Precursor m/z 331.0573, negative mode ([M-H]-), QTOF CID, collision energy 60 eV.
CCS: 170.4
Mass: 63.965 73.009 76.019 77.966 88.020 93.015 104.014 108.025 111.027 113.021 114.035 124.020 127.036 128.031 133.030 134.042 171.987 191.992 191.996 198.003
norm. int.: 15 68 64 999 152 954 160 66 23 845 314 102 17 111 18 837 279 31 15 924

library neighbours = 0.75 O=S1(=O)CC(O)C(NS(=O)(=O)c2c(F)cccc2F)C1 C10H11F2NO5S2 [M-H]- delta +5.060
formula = C13H14F2N2O4S
fragments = 198.003 C8H5FNO2S-, 171.987 C6H3FNO2S-, 113.021 C6H3F2-, 93.015 C6H2F-, 77.966 NO2S-
groups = imide, sulfonamide, benzene ring, aryl fluoride
smiles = CC(C)N1C(=O)CC(NS(=O)(=O)c2ccc(F)cc2F)C1=O
